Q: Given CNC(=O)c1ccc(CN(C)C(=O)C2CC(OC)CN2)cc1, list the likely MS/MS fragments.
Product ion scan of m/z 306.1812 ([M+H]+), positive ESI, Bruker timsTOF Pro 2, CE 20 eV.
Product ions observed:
68.0497   11 [C4H6N+]
100.0759   100 [C5H10NO+]
148.0762   17 [C9H10NO+]
169.0758   5 [C11H9N2+]
179.1181   67 [C10H15N2O+]
187.0870   17 [C11H11N2O+]
223.1222   3
241.1339   64 [C15H17N2O+]
247.1437   8 [C14H19N2O2+]
306.1821   27 [C16H24N3O3+]
